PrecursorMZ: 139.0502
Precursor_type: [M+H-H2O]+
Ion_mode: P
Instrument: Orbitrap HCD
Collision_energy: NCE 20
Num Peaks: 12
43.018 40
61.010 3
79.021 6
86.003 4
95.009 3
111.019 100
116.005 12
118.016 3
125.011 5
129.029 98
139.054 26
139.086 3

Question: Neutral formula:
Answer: C6H8N2O3
Question: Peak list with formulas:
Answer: 111.019 C4H3N2O2+
Question: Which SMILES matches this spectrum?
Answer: c1c(C(=O)O)[nH]n(CC)c1=O
